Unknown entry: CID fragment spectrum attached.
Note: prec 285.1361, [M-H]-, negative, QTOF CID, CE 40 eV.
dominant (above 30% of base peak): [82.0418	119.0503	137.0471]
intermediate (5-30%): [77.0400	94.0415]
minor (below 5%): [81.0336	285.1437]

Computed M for [M-H]-: 285.1361 + 1.0073 = 286.1434
Entry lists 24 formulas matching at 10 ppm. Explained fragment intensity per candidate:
C8H18N10S -1.0 ppm, 100%
C15H18N4O2 +1.4 ppm, 100%
C15H26OS2 +3.0 ppm, 100%
C14H22O6 +6.1 ppm, 100%
Fragment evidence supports C15H18N4O2 and C14H22O6 equally; accepted formula C15H18N4O2 at +1.4 ppm with RDBE 9.
Consistent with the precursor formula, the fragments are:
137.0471 C5H5N4O-, loss of C10H12O
119.0503 C8H7O-, loss of C7H10N4O
94.0415 C4H4N3-, loss of C11H13NO2
82.0418 C3H4N3-, loss of C12H13NO2
81.0336 C5H5O-, loss of C10H12N4O
77.0400 C6H5-, loss of C9H12N4O2
Output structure O=C(NCCc1ncn[nH]1)C1(c2ccccc2)CCCO1, formula C15H18N4O2.
Isomers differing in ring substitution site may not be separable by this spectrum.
